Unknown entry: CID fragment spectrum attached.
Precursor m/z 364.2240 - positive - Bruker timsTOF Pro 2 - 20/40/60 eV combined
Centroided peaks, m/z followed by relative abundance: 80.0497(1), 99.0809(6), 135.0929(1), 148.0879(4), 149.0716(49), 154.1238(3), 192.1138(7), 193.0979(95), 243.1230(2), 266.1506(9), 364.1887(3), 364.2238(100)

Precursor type [M+H]+; M(neutral) = 364.2240 - 1.0073 = 363.2167 Da.
Accurate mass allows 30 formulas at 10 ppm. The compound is C19H29N3O4 (+2.5 ppm, 7 rings plus double bonds).
Sub-formulas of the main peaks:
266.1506 C13H20N3O3+, loss of C6H10O
193.0979 C10H13N2O2+, loss of C9H17NO2
192.1138 C10H14N3O+, loss of C9H16O3
154.1238 C9H16NO+, loss of C10H14N2O3
149.0716 C8H9N2O+, loss of C11H21NO3
148.0879 C8H10N3+, loss of C11H20O4
99.0809 C6H11O+, loss of C13H19N3O3
Observed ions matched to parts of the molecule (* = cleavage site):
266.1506 *N(C(=O)c1nn(C)c2c1CC(C)OC2C)C1COC1
193.0979 *C(=O)c1nn(C)c2c1CC(C)OC2C
99.0809 *CC1CCOCC1
Formula C19H29N3O4 - structure CC1Cc2c(C(=O)N(CC3CCOCC3)C3COC3)nn(C)c2C(C)O1.
Similar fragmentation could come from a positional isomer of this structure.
